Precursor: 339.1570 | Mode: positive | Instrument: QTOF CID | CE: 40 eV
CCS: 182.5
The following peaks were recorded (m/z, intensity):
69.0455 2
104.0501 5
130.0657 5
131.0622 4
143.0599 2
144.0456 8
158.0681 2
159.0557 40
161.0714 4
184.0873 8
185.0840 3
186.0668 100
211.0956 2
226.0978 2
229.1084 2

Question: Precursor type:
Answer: [M+H]+
Question: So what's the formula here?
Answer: C17H18N6O2
Question: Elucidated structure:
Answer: Cc1ccc(-n2cnnc2)c(C(=O)NC2CC(O)C2n2cccn2)c1
Question: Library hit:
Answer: N-[(1S,2R,3R)-3-hydroxy-2-(1H-pyrazol-1-yl)cyclobutyl]-5-methyl-2-(4H-1,2,4-triazol-4-yl)benzamide
